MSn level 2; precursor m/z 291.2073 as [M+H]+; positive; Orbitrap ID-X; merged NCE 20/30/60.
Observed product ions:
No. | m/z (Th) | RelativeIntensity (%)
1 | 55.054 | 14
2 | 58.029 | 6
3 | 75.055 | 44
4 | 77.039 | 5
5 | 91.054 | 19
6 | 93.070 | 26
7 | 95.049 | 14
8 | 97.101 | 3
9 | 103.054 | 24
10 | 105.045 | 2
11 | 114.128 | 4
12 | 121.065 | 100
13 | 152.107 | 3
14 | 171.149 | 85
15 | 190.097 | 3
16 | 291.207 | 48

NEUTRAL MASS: 290.1994
DIAGNOSTIC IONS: 91.054 = benzyl/tropylium, 77.039 = phenyl
FORMULA: C17H26N2O2
SMILES: c1cc(O)cc(C(C)N(C)C(=O)NC2CCCCCC2)c1
